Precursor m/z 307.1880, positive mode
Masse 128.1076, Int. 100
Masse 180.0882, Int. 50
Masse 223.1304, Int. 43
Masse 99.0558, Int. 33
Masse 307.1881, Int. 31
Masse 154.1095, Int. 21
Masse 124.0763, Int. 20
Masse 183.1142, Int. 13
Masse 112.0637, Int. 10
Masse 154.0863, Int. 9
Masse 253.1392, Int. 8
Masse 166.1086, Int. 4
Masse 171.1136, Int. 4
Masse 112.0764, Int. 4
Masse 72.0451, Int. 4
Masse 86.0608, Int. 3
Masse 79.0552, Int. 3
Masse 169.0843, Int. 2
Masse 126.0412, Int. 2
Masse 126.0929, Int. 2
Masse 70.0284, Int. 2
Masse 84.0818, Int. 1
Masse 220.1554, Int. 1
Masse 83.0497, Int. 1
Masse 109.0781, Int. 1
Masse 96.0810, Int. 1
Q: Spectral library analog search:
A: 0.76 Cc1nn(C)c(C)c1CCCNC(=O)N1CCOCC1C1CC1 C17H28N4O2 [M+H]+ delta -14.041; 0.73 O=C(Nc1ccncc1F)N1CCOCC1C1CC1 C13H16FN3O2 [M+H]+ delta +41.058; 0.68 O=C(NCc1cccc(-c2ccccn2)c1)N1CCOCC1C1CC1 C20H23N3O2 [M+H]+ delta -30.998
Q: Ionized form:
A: [M+H]+
Q: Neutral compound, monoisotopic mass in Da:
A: 306.1804
Q: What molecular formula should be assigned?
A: C14H22N6O2
Q: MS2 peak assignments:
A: 223.1304 C9H15N6O+, 180.0882 C7H10N5O+, 128.1076 C7H14NO+
Q: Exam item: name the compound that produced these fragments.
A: 3-cyclopropyl-N-{[1-(cyclopropylmethyl)-1H-1,2,3,4-tetrazol-5-yl]methyl}morpholine-4-carboxamide
Q: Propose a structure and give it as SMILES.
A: O=C(NCc1nnnn1CC1CC1)N1CCOCC1C1CC1
Q: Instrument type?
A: Bruker timsTOF Pro 2
Q: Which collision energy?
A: 20 eV
Q: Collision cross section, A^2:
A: 175.5
